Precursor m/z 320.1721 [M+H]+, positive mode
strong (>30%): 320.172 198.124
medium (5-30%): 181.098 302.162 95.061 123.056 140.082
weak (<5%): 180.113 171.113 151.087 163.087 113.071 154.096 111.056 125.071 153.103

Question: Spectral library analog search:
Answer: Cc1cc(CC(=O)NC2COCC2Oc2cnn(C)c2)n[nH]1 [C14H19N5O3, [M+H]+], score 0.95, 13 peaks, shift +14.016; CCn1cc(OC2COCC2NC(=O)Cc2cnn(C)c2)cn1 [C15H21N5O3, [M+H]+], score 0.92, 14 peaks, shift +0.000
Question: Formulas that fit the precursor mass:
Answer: C15H21N5O3 (+1.2 ppm), C9H23F2N5O5 (-6.0 ppm), C13H18FN9 (-6.6 ppm); 20 CHNOPSFCl formulas within 10 ppm
Question: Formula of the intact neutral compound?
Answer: C15H21N5O3
Question: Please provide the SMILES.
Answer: CCn1cc(OC2COCC2NC(=O)Cc2ccn(C)n2)cn1
Question: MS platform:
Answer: Bruker timsTOF Pro 2
Question: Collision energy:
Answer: 20 eV
Question: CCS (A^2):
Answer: 171.5
